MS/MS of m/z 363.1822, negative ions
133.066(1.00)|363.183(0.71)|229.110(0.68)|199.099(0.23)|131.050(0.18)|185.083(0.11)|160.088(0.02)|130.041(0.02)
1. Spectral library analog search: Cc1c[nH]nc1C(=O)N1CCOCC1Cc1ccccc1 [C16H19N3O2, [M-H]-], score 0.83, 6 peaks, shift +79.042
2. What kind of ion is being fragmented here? [M-H]-
3. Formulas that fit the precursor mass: C13H25F5N4O2 (-0.8 ppm), C21H24N4O2 (-1.2 ppm), C12H26FN8O2P (-1.5 ppm), C16H24F4N4O (+2.3 ppm), C14H21FN10O (+3.0 ppm); 48 CHNOPSFCl formulas within 10 ppm
4. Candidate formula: C21H24N4O2
5. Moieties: amide, benzene ring, pyrazole, pyrimidine
6. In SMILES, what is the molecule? Cc1cc(C)n2nc(C)c(C(=O)NCCOc3ccc4c(c3)CCC4)c2n1
7. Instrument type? Bruker timsTOF Pro 2
8. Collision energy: 20/40/60 eV combined
9. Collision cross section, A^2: 184.8
